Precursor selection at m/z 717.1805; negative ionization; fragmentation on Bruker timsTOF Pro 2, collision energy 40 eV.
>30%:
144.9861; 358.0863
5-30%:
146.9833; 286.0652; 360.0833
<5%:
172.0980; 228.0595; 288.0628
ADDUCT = [2M-H]-
FORMULA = C16H19ClFNO5
PRECURSOR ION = C32H37Cl2F2N2O10-
FRAGMENTS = 358.0863 C16H18ClFNO5-, 286.0652 C13H14ClFNO3-, 228.0595 C11H12ClFNO-, 172.0980 C8H14NO3-, 144.9861 C6H3ClFO-
RDBE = 7
SMILES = O=C(O)CCN(C(=O)COc1ccc(F)c(Cl)c1)C1CCOCC1
